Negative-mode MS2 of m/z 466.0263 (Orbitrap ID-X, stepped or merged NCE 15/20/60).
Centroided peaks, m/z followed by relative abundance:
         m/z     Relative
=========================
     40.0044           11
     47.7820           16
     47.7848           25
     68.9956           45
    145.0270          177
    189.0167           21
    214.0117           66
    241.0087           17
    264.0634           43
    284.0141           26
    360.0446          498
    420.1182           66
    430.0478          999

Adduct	[M+Cl]-
Neutral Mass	431.0568
Precursor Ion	C17H10ClF9NO2-
Fragments	430.0478 C17H9F9NO2-; 214.0117 C9H3F3NO2-; 145.0270 C7H4F3-
Neutral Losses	ClH (hydrogen chloride) to 430.0478
Formula	C17H10F9NO2
Rdbe	9
Groups	amide, alcohol, benzene ring, trifluoromethyl
Smiles	O=C(Nc1ccc(C(O)(C(F)(F)F)C(F)(F)F)cc1)c1ccc(C(F)(F)F)cc1
